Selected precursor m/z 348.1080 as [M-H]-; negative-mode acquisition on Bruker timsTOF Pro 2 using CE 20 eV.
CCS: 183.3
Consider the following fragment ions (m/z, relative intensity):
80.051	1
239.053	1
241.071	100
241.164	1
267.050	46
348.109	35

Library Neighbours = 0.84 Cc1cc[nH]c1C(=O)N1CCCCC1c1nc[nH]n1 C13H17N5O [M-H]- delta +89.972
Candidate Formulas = C16H14F3N5O (+0.7 ppm), C13H20F5NO2S (+5.1 ppm), C10H25ClFN5OS2 (-5.8 ppm), C11H25FNO6PS (+8.2 ppm); 81 CHNOPSFCl formulas within 10 ppm
Formula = C16H14F3N5O
Precursor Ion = C16H13F3N5O-
Fragments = 267.050 C11H6F3N4O-; 241.071 C10H8F3N4-
Smiles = Cc1[nH]ccc1C(=O)NC(c1cccc(C(F)(F)F)c1)c1nnc[nH]1
